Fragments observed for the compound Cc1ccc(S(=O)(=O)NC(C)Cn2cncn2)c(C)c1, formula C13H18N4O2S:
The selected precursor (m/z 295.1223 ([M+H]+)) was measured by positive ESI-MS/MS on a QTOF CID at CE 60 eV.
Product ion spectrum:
strong (>30%): 77.0389 [C6H5+] 79.0545 103.0550 [C8H7+] 105.0706 [C8H9+]
medium (5-30%): 70.0401 [C2H4N3+]
CCS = 166.3
